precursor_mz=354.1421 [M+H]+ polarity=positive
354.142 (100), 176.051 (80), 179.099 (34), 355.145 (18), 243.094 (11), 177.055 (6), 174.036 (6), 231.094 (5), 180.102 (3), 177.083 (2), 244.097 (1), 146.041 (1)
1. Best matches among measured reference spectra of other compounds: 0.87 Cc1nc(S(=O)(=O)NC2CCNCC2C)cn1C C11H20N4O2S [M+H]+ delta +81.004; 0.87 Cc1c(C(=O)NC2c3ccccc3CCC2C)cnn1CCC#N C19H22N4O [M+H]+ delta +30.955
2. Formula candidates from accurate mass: C20H17F2N3O (+2.4 ppm), C12H16FN9O3 (-3.4 ppm), C12H19N9O2S (-9.7 ppm); 66 CHNOPSFCl formulas within 10 ppm
3. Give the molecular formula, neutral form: C20H17F2N3O
4. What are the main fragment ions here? 243.094 C14H12FN2O+, 231.094 C13H12FN2O+, 176.051 C10H7FNO+, 174.036 C10H5FNO+
5. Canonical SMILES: O=C(c1cnc2ccc(F)cc2c1)N1CCN(c2ccccc2F)CC1
6. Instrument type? Bruker timsTOF Pro 2
7. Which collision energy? 20 eV
8. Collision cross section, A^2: 189.4
